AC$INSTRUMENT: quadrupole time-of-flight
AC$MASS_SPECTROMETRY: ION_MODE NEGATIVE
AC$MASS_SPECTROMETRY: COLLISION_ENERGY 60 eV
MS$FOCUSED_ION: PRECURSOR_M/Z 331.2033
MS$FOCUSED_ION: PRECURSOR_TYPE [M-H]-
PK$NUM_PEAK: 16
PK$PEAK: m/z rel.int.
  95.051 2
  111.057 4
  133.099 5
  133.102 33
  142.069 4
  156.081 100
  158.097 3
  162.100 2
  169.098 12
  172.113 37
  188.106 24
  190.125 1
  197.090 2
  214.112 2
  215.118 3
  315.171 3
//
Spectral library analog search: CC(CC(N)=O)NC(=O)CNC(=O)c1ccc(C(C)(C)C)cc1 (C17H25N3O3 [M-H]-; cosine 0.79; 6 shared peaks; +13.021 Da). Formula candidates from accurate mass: C16H29FN2O4 (-1.7 ppm), C19H28N2O3 (+1.8 ppm), C18H33ClO3 (-3.8 ppm), C16H32N2O3S (-8.4 ppm), C17H27F3N2O (+9.1 ppm); 19 CHNOPSFCl formulas within 10 ppm. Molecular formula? C19H28N2O3. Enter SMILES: CC1(NC(=O)CNC(=O)c2ccc(C(C)(C)C)cc2)CCOCC1.
